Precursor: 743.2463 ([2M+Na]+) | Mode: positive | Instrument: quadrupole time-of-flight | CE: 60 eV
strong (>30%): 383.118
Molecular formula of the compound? C19H18F2N2O3
